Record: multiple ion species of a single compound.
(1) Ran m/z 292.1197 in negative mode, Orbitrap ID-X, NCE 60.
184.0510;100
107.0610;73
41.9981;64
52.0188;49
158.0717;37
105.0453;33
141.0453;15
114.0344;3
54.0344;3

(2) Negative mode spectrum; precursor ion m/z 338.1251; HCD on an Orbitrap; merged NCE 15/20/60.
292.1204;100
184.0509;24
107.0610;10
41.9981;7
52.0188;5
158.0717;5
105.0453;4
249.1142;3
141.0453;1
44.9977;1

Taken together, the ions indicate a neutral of 293.1270 from 292.1197 as [M-H]-, 293.1269 from 338.1251 as [M+HCOO]-.
{"formula": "C16H15N5O", "fragments": "from the [M-H]- precursor, 184.0510 C10H6N3O-, 158.0717 C9H8N3-, 107.0610 C6H7N2-, 52.0188 C3H2N-, 41.9981 CNO-", "smiles": "O=C(Nc1cccc(-c2ccn[nH]2)c1)c1n[nH]c2c1CCC2"}
